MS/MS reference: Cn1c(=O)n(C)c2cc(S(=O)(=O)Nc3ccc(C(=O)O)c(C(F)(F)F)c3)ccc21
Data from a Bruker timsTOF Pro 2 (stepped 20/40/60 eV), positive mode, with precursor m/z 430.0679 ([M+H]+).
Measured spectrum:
  92.0494[53] "C6H6N+"
  119.0602[61] "C7H7N2+"
  133.0767[99]
  149.0713[46] "C8H9N2O+"
  161.0716[861]
  162.0790[999] "C9H10N2O+"
  177.0663[315]
  225.0336[157]
  390.0563[177] "C17H13FN3O5S+"
  410.0629[101] "C17H14F2N3O5S+"
  412.0575[236] "C17H13F3N3O4S+"
  430.0684[579] "C17H15F3N3O5S+"
